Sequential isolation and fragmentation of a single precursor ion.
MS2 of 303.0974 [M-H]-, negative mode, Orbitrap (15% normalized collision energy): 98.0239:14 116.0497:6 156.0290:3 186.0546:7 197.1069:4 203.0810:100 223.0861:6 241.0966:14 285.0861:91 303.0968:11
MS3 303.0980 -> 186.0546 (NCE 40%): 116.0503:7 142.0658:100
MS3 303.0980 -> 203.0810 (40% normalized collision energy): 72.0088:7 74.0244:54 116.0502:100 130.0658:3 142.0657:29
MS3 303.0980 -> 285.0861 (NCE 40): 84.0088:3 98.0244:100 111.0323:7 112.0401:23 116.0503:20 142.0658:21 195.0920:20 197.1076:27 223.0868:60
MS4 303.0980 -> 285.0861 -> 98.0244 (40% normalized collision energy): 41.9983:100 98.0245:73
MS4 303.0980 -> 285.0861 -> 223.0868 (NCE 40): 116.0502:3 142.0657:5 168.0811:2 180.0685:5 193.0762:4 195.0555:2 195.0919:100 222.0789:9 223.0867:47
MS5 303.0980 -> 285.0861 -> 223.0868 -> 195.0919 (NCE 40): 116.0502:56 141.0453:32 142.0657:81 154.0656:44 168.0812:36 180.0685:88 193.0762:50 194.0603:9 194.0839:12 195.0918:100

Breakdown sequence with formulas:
C15H15N2O5- -(C4H7NO3)-> C11H8NO2-
C15H15N2O5- -(C4H4O3)-> C11H11N2O2-
C15H15N2O5- -(H2O)-> C15H13N2O4- -(C11H9NO2)-> C4H4NO2-
C15H15N2O5- -(H2O)-> C15H13N2O4- -(CH2O3)-> C14H11N2O- -(CO)-> C13H11N2-
Based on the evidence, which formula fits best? C15H16N2O5
What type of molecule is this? Organic acids and derivatives > Carboxylic acids and derivatives > Amino acids, peptides, and analogues
What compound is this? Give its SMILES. O=C(O)CCC(=O)NC(Cc1c[nH]c2ccccc12)C(=O)O
What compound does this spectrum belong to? N-(3-carboxypropanoyl)tryptophan
